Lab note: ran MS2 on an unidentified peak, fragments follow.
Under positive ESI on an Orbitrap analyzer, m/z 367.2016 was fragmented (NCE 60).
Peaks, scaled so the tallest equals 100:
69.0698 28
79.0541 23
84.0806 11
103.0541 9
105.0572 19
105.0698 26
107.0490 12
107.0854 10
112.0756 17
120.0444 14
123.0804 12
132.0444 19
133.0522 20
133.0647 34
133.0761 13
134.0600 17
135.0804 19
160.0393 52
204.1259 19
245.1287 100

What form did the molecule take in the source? [M+H]+. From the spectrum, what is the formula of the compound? C22H26N2O3. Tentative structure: CCc1cccc(OCC(=O)Nc2cccc(C(=O)N3CCCCC3)c2)c1.
